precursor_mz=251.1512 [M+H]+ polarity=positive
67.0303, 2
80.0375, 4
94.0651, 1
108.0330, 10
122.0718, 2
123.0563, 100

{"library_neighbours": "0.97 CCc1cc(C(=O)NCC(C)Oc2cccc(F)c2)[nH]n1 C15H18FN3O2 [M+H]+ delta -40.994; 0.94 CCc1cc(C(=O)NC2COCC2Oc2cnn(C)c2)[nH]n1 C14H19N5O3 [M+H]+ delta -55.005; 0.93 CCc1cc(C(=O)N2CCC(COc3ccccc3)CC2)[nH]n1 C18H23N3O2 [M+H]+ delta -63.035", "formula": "C12H18N4O2", "fragments": "123.0563 C6H7N2O+, 108.0330 C5H4N2O+, 80.0375 C4H4N2+", "rdbe": "6", "groups": "amide; secondary amine; morpholine; pyrrolidine; pyrazole", "smiles": "CCc1cc(C(=O)N2CCOC3CNCC32)n[nH]1", "instrument": "Bruker timsTOF Pro 2", "collision_energy": "60 eV"}
